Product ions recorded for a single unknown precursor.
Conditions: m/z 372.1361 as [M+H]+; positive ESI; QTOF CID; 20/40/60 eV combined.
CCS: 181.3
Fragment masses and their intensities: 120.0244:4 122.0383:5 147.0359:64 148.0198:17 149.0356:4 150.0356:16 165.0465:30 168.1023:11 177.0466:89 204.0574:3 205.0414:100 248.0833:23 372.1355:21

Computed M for [M+H]+: 372.1361 - 1.0073 = 371.1288
Formula: C19H18FN3O4, +1.9 ppm, RDBE 12 (one of 94 candidates at 10 ppm).
Breaking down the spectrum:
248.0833 C12H11FN3O2+, loss of C7H8O2
205.0414 C10H6FN2O2+, loss of C9H13NO2
177.0466 C9H6FN2O+, loss of C10H13NO3
168.1023 C9H14NO2+, loss of C10H5FN2O2
165.0465 C8H6FN2O+, loss of C11H13NO3
148.0198 C8H3FNO+, loss of C11H16N2O3
147.0359 C8H4FN2+, loss of C11H15NO4
Structural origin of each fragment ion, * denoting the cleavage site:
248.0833 *CCNC(=O)Cn1cnc2cc(F)ccc2c1=O
205.0414 *C(=O)Cn1cnc2cc(F)ccc2c1=O
177.0466 *Cn1cnc2cc(F)ccc2c1=O
168.1023 *NCCOc1ccccc1OC
The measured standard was 2-(7-fluoro-4-oxo-3,4-dihydroquinazolin-3-yl)-N-[2-(2-methoxyphenoxy)ethyl]acetamide (C19H18FN3O4), SMILES COc1ccccc1OCCNC(=O)Cn1cnc2cc(F)ccc2c1=O.
